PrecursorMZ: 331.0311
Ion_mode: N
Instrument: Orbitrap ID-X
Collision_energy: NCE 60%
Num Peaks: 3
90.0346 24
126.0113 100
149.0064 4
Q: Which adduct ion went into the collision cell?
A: [M-H]-
Q: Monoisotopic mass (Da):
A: 332.0386
Q: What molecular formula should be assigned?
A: C16H13ClN2O2S
Q: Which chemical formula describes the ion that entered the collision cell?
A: C16H12ClN2O2S-
Q: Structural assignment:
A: c1(-c2csc(CNC(=O)Nc3ccccc3Cl)c2)ccco1
